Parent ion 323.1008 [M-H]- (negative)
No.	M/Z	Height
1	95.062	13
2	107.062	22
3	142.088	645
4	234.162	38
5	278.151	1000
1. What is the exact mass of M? 324.1086
2. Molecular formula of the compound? C16H15F3N2O2
3. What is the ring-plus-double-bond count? 9
4. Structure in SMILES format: CC(Oc1ccccc1C(F)(F)F)C(=O)NCc1ccncc1
5. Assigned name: N-[(pyridin-4-yl)methyl]-2-[2-(trifluoromethyl)phenoxy]propanamide
6. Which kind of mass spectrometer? Bruker timsTOF Pro 2
7. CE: stepped 20/40/60 eV
8. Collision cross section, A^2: 180.6
